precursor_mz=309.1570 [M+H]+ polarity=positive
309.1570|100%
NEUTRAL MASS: 308.1498
CANDIDATE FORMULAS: C15H16N8 (-0.2 ppm), C7H17F5N8 (+0.3 ppm), C14H26ClFN2S (+2.6 ppm), C14H20F4N2O (-4.7 ppm); 12 CHNOPSFCl formulas within 5 ppm
FORMULA: C15H16N8
SMILES: c1cnc(N2CCN(c3cc(-n4ccnc4)ncn3)CC2)nc1
INSTRUMENT: Orbitrap ID-X
COLLISION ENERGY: NCE 20%
